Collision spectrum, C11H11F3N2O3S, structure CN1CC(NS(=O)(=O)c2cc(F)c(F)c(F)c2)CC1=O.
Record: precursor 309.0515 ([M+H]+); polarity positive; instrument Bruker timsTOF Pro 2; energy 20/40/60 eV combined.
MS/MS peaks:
strong (>30%): 98.060 [C5H8NO+] 309.052 [C11H12F3N2O3S+]
medium (5-30%): 70.065 [C4H8N+] 131.011 [C6H2F3+]
weak (<5%): 72.069 [C3H8N2+] 81.014 159.017 194.973 [C6H2F3O2S+]
Ion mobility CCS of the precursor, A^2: 161.6
